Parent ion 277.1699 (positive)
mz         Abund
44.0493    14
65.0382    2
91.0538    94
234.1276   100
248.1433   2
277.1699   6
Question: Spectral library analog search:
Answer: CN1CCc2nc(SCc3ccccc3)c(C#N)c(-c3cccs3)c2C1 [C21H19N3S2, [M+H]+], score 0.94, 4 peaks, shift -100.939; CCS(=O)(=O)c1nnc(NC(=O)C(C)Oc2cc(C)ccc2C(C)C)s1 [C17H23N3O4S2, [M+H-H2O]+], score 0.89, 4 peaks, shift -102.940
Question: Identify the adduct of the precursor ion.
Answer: [M+H]+
Question: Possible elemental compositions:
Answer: C19H20N2 (-0.1 ppm), C11H21F5N2 (+0.5 ppm), C9H18F2N8 (+1.4 ppm), C11H24N4O2S (+2.3 ppm), C16H21FN2O (-4.2 ppm); 6 CHNOPSFCl formulas within 5 ppm
Question: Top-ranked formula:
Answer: C19H20N2
Question: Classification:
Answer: Organoheterocyclic compounds > Indoles and derivatives > N-alkylindoles
Question: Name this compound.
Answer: Mebhydrolin
Question: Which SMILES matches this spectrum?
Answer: CN1CCc2c(c3ccccc3n2Cc2ccccc2)C1
Question: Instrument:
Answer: Orbitrap ID-X
Question: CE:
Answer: stepped or merged NCE 15/20/60
